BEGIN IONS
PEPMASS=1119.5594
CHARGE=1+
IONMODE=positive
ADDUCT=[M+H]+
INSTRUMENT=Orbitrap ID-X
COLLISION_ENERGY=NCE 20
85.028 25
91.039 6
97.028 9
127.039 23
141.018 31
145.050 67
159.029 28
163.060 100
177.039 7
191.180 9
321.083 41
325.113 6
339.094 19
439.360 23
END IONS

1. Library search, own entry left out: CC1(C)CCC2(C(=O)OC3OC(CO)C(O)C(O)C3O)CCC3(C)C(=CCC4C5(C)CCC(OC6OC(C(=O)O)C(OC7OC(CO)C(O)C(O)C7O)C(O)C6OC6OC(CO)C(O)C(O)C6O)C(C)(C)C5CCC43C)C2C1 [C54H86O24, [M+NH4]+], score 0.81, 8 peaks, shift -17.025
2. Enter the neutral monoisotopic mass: 1118.5509
3. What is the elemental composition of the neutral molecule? C54H86O24
4. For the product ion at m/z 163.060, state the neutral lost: C48H76O19
5. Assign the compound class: Prenol lipids / Terpene glycosides
6. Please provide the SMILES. C1C=C2C3CC(C)(C)CCC3(C(=O)OC3OC(CO)C(O)C(O)C3O)CCC2(C)C2(C)CCC3C(C)(C)C(OC4OC(C(=O)O)C(OC5OC(CO)C(O)C(O)C5O)C(OC5OC(CO)C(O)C(O)C5O)C4O)CCC3(C)C12
